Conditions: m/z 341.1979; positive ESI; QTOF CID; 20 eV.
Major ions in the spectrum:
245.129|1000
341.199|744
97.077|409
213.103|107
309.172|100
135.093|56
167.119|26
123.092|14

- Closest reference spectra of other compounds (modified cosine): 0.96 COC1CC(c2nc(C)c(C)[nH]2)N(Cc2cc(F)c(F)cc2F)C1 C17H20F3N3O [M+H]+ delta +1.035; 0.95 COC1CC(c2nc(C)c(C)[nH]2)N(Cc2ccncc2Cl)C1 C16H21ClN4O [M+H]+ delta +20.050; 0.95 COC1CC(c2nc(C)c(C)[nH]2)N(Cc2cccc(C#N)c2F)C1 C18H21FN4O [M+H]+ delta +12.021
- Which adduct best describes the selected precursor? [M+H]+
- What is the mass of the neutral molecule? 340.1899
- Candidate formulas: C19H24N4O2 (+2.1 ppm), C19H32OS2 (+3.4 ppm), C13H26F2N4O4 (-4.7 ppm), C14H24F4N4O (+5.9 ppm), C15H30ClFN2O3 (-6.7 ppm); 39 CHNOPSFCl formulas within 10 ppm
- Formula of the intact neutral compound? C19H24N4O2
- From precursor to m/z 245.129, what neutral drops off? C5H8N2
- State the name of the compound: 4-{2-[(2S,4R)-2-(4,5-dimethyl-1H-imidazol-2-yl)-4-methoxypyrrolidin-1-yl]ethoxy}benzonitrile
- Structure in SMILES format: COC1CC(c2nc(C)c(C)[nH]2)N(CCOc2ccc(C#N)cc2)C1
